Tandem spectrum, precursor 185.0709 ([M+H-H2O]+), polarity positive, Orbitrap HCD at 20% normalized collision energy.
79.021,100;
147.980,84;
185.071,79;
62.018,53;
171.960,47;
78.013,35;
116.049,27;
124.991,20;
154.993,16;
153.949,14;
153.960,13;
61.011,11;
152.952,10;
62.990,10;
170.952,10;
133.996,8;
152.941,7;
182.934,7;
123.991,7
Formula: C11H10N2O2. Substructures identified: carboxylic acid; benzene ring; pyrazole. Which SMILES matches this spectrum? Cn1nc(C(=O)O)cc1-c1ccccc1. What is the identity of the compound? 1-Methyl-5-phenyl-1H-pyrazole-3-carboxylic acid.
